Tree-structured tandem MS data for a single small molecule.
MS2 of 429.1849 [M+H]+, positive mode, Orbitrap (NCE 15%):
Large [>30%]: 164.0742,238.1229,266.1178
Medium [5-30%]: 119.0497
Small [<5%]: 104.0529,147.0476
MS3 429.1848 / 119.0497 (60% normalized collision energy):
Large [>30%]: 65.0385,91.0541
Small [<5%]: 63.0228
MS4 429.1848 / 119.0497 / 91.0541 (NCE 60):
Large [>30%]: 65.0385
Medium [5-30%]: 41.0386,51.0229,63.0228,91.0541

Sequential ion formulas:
C23H29N2O4S+, minus C15H22N2O3S gives C8H7O+, minus CO gives C7H7+
formula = C23H28N2O4S
smiles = COC(=O)C(CCSC)NC(=O)C(Cc1ccccc1)NC(=O)c1ccc(C)cc1
